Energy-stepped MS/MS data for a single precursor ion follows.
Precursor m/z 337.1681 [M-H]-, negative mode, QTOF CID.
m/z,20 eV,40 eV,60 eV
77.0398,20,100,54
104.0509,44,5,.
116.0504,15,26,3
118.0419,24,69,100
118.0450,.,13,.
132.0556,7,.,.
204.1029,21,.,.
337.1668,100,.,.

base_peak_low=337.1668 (C19H21N4O2-); base_peak_high=118.0419 (C6H4N3-)
{"fragments": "204.1029 C12H14NO2-; 118.0419 C6H4N3-; 116.0504 C8H6N-; 104.0509 C7H6N-; 77.0398 C6H5-", "formula": "C19H22N4O2", "smiles": "CC(C)OCc1ccc(CNC(=O)Cn2nnc3ccccc32)cc1"}
